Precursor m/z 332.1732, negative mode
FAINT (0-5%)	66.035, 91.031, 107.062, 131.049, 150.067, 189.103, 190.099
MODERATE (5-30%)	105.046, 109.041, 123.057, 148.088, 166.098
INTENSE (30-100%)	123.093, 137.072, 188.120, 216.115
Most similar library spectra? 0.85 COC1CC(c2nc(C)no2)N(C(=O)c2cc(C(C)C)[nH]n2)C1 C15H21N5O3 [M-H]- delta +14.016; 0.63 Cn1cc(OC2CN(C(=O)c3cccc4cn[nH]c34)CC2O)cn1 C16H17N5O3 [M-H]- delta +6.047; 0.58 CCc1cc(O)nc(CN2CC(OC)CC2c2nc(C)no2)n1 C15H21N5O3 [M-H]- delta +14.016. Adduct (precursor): [M-H]-. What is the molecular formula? C16H23N5O3. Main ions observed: 216.115 C12H14N3O-, 137.072 C7H9N2O-, 123.093 C7H11N2-. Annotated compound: 5-[(2R,4S)-4-methoxy-1-[3-(2-methylpropyl)-1H-pyrazole-5-carbonyl]pyrrolidin-2-yl]-3-methyl-1,2,4-oxadiazole. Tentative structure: COC1CC(c2nc(C)no2)N(C(=O)c2cc(CC(C)C)n[nH]2)C1. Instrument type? Bruker timsTOF Pro 2. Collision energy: 40 eV. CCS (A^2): 189.3.
